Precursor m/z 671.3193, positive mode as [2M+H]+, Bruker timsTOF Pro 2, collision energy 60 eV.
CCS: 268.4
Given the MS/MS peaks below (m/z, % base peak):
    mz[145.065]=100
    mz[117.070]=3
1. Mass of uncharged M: 335.1555
2. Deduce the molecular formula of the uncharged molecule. C18H25NO3S
3. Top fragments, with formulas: 145.065 C10H9O+
4. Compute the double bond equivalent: 7
5. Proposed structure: CC(C)c1ccc(C2CC2C(=O)NCC2CCS(=O)(=O)C2)cc1
6. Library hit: N-[(1,1-dioxo-1lambda6-thiolan-3-yl)methyl]-2-[4-(propan-2-yl)phenyl]cyclopropane-1-carboxamide
